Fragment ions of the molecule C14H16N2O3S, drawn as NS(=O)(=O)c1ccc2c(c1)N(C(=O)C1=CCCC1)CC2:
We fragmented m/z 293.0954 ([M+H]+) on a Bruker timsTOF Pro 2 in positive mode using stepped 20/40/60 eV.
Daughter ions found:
large: 212.108 [C14H14NO+]	95.050 [C6H7O+] | medium: 293.096 [C14H17N2O3S+]	184.077 [C12H10NO+]	276.070 [C14H14NO3S+]	197.084 [C13H11NO+] | small: 195.105 [C14H13N+]	185.087	118.066 [C8H8N+]	129.071
